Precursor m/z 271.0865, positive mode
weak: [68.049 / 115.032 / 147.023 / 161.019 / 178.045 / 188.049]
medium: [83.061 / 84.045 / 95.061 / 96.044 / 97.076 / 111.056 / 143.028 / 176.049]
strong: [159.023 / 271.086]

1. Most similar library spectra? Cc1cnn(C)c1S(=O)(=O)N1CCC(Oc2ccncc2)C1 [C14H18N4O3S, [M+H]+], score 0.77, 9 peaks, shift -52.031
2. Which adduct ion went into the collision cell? [M+H]+
3. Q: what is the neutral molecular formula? C10H14N4O3S
4. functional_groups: sulfonamide, pyrazole
5. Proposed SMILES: n1coc(CNS(=O)(=O)c2cn(C)nc2C)c1C
6. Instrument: Bruker timsTOF Pro 2
7. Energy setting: stepped 20/40/60 eV
8. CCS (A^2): 161.1
